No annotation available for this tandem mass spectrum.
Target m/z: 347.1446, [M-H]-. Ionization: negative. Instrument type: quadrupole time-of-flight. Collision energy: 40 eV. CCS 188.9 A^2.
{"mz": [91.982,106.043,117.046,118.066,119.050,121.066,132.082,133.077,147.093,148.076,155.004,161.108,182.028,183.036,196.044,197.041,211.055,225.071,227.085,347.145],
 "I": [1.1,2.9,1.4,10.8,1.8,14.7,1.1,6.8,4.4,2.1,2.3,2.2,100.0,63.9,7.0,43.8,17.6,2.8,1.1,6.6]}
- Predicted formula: C18H24N2O3S
- Notes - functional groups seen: methoxy, tertiary amine, sulfonamide, benzene ring
- Structure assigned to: 4-(1-{[(3-methoxy-4-methylphenyl)methyl](methyl)amino}ethyl)benzene-1-sulfonamide
- SMILES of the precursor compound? c1(OC)cc(CN(C)C(C)c2ccc(S(N)(=O)=O)cc2)ccc1C
